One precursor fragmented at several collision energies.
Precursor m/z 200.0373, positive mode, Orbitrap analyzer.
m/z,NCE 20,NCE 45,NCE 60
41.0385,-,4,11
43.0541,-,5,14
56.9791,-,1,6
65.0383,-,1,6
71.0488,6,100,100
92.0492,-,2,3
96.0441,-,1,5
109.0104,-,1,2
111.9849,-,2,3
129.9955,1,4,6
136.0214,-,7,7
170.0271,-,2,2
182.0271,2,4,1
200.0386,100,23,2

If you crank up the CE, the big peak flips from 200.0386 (C8H10NO3S+) to 71.0488 (C4H7O+).
adduct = [M+H]+
fragments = 71.0488 C4H7O+, 43.0541 C3H7+, 41.0385 C3H5+
formula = C8H9NO3S
smiles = O=C(O)c1csc(C2CCCO2)n1
